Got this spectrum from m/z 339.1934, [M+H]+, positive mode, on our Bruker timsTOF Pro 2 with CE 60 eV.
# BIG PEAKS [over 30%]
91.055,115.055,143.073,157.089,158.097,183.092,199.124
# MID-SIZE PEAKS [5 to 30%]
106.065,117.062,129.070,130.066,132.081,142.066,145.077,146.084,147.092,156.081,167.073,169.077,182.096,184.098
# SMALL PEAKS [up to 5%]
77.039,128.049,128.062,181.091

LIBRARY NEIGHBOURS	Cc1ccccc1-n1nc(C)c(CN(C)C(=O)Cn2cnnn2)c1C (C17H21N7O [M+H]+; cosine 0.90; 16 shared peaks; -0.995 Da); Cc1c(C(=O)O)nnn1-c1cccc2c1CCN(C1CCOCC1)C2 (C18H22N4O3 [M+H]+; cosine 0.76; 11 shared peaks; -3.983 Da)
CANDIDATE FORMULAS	C18H22N6O (+1.8 ppm), C14H30N2O5S (-4.2 ppm), C20H31ClS (+7.8 ppm); 36 CHNOPSFCl formulas within 10 ppm
FORMULA	C18H22N6O
GROUPS	amide, benzene ring, pyrazole
SMILES	Cc1ccccc1-n1nc(C)c(CN(C)C(=O)Cn2cncn2)c1C
